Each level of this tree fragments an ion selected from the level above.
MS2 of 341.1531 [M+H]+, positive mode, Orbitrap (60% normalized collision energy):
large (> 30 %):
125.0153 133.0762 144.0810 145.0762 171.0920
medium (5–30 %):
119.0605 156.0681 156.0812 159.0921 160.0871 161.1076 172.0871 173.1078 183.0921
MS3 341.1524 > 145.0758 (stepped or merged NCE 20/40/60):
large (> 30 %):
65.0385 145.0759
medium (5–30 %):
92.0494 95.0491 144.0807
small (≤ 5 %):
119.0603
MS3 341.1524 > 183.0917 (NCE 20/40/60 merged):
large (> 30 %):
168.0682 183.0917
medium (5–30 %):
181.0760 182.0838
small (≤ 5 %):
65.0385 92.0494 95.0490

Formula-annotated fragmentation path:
C19H22ClN4+ -(C10H13ClN2)-> C9H9N2+
C19H22ClN4+ -(C7H11ClN2)-> C12H11N2+
{"formula": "C19H21ClN4", "smiles": "Clc1cccc(CN=C2Nc3ccccc3NC23CCNCC3)c1", "name": "Liproxstatin-1"}
